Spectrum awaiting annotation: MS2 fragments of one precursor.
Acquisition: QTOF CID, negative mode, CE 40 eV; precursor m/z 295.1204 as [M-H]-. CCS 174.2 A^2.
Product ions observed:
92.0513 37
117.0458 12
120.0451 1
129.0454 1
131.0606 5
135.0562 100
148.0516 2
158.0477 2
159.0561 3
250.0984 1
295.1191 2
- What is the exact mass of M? 296.1273
- Looking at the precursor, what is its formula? C16H15N4O2-
- Label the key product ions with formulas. 135.0562 C7H7N2O-; 131.0606 C8H7N2-; 117.0458 C7H5N2-; 92.0513 C6H6N-
- m/z 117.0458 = C7H5N2-
- Fragment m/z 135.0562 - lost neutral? C9H8N2O
- Formula: C16H16N4O2
- Total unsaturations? 11
- Groups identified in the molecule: amide; benzene ring; pyrimidine
- Canonical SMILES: NC(=O)c1ccc(NC(=O)C2CCc3ncncc3C2)cc1
